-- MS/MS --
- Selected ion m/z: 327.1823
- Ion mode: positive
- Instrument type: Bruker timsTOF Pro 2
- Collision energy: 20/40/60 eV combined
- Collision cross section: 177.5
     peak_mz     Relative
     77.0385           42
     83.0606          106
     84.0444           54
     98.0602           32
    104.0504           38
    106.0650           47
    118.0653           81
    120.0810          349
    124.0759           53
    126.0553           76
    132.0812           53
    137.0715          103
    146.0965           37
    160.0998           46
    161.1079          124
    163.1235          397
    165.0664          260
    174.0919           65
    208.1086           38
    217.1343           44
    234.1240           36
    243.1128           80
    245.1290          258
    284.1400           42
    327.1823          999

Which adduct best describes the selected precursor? [M+H]+
Computed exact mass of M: 326.1743
Which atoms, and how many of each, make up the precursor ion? C18H23N4O2+
Q: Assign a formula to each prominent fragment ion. 165.0664 C8H9N2O2+, 163.1235 C10H15N2+, 120.0810 C8H10N+
Give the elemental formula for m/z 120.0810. C8H10N+
Proposed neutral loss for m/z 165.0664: C10H14N2
Candidate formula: C18H22N4O2
What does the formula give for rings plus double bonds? 10
Substructure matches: amide, aniline nitrogen, benzene ring, piperazine
Structure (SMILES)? O=C(CCc1nc(C2CC2)no1)N1CCN(c2ccccc2)CC1
